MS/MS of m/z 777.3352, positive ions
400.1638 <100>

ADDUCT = [2M+Na]+
FORMULA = C22H23N3O3
INSTRUMENT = Bruker timsTOF Pro 2
COLLISION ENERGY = 40 eV
CCS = 279.2
